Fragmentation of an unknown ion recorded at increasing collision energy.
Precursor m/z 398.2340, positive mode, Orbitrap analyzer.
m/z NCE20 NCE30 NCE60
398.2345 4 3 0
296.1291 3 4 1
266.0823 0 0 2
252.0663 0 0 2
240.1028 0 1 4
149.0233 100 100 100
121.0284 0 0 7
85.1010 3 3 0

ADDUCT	[M+H]+
FRAGMENTS	149.0233 C8H5O3+
FORMULA	C24H31NO4
NAME	Diethylamino hydroxybenzoyl hexyl benzoate
SMILES	CCCCCCOC(=O)c1ccccc1C(=O)c1ccc(N(CC)CC)cc1O
